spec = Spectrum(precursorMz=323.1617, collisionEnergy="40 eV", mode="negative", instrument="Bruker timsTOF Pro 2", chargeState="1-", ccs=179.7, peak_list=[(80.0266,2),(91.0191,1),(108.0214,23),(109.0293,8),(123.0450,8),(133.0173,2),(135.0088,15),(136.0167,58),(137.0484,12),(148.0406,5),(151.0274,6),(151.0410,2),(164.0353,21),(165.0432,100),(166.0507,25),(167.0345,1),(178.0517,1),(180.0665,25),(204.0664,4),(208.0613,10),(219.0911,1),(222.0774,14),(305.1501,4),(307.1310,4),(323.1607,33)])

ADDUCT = [M-H]-
NEUTRAL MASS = 324.1685
PRECURSOR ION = C16H23N2O5-
FORMULA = C16H24N2O5
RDBE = 6
SMILES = OC(C)(CNC(=O)c1ccc(OC)cc1O)CN1CCOCC1
